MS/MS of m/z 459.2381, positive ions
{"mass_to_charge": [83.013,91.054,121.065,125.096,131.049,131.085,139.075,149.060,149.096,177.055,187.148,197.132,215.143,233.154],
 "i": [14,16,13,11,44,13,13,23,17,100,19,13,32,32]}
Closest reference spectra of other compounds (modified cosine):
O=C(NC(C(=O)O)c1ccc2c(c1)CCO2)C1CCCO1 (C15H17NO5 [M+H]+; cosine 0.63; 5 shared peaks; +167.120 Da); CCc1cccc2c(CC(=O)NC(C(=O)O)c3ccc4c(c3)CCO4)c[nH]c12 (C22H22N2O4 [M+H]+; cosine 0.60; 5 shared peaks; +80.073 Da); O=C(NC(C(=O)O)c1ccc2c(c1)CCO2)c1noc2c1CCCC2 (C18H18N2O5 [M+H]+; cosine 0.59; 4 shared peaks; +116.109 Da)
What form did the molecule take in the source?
[M+H]+
Enter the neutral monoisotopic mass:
458.2305
Formulas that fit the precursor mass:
C26H34O7 (+0.8 ppm), C27H30N4O3 (-2.1 ppm), C26H38Cl2F2 (-2.3 ppm), C20H35N4O6P (+3.1 ppm); 78 CHNOPSFCl formulas within 5 ppm
Formula:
C26H34O7
Annotated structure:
COC1C(OC(=O)C=CC=CC=CC=CC(=O)O)CCC2(CO2)C1C1(C)OC1CC=C(C)C
Name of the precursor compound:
fumagillin
Instrument:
Orbitrap ID-X
Which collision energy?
NCE 20%
